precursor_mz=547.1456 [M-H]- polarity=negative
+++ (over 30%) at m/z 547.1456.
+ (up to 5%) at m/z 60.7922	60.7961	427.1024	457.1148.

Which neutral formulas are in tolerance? C26H28O13 (-0.2 ppm), C27H27ClF2N2O6 (+0.6 ppm), C17H34Cl2N8O4S2 (+1.3 ppm), C25H32Cl2F6S (+4.2 ppm); 337 CHNOPSFCl formulas within 5 ppm. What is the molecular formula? C26H28O13. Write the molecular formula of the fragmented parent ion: C26H27O13-. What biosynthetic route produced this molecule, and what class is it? Shikimates and Phenylpropanoids > Flavonoids > Flavones. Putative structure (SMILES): O=c1cc(-c2ccccc2)oc2c(C3OCC(O)C(O)C3O)c(O)c(C3OC(CO)C(O)C(O)C3O)c(O)c12. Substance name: Chrysin 6-C-glucoside 8-C-arabinoside. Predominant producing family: Lamiaceae. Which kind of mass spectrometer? Orbitrap ID-X. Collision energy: NCE 20%.
